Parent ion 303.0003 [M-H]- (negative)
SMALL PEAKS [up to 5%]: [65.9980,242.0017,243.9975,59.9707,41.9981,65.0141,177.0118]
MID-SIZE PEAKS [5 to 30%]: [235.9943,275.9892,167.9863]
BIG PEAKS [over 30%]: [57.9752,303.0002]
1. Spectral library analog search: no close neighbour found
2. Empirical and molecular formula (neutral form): C12H8N4O2S2
3. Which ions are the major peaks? 275.9892 C11H6N3O2S2-; 235.9943 C9H6N3OS2-; 167.9863 C5H2N3O2S-
4. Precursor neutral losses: CHN (hydrogen cyanide) to 275.9892
5. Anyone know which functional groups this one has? lactam, nitrile, thiophene, pyrimidine
6. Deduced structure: N#CC1C(=O)Nc2[nH]c(=S)[nH]c(=O)c2C1c1cccs1
7. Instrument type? Orbitrap ID-X, MSn scans merged into one pseudo-MS2
8. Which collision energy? NCE 20/30/40/60 merged
